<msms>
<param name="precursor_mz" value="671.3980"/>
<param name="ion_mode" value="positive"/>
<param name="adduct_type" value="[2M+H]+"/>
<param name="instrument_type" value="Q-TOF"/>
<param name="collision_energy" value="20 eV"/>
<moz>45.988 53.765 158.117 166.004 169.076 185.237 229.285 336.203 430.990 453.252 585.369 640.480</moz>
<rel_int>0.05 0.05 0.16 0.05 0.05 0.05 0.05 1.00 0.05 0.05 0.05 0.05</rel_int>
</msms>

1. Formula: C16H25N5O3
2. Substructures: ester, methoxy, urea, pyrrolidine
3. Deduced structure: COC(=O)C1(C)CN(C(=O)NCCc2nnc3n2CCC3)CC1C
